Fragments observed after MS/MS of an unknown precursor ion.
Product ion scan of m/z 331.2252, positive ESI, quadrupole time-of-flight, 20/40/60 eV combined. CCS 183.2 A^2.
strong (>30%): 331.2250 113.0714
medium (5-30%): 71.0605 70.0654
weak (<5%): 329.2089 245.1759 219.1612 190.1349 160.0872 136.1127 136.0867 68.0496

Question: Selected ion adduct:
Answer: [M+H]+
Question: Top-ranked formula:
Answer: C17H26N6O
Question: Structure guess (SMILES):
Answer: [nH]1nc(C2CC2)nc1C1CN(CCN2CCNC2=O)CC1C1CC1
